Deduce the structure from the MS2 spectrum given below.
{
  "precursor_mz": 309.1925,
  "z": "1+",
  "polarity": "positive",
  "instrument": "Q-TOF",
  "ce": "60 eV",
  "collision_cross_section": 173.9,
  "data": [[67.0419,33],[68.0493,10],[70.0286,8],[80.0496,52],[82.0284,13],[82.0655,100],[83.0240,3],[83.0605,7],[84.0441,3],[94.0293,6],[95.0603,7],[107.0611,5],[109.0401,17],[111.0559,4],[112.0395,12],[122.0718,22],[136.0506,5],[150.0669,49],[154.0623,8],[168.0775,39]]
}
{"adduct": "[M+H]+", "formula": "C15H24N4O3", "smiles": "CCOC(=O)c1cnc(N(C)C2CCN(OC)CC2)nc1C"}
